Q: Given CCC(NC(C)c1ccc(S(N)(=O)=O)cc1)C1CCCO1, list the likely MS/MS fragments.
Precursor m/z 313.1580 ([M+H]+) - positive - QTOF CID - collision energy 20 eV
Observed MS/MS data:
(71.0493,183) C4H7O+; (113.0965,424) C7H13O+; (120.0810,65) C8H10N+; (128.1075,39) C7H14NO+; (130.1233,951) C7H16NO+; (184.0437,999) C8H10NO2S+; (186.0393,60); (313.1588,583) C15H25N2O3S+
Collision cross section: 178.3
